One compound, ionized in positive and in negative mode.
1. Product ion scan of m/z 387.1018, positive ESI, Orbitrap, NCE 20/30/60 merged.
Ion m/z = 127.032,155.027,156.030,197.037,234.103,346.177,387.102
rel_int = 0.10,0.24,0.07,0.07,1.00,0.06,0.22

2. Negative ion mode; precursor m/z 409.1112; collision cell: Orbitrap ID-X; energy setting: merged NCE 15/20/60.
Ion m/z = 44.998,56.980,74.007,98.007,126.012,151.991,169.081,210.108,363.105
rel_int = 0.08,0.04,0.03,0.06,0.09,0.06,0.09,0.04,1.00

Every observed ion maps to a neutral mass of 364.1126 from 387.1018 as [M+Na]+; 364.1130 from 409.1112 as [M+HCOO]-.
Formula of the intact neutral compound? C17H21ClN4OS
Major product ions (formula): from the [M+Na]+ precursor, 234.103 C10H17N3NaS+, 127.032 C5H7N2S+
Which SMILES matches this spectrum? Cc1nc(CN2CCCN(C(=O)Nc3cccc(Cl)c3)CC2)cs1
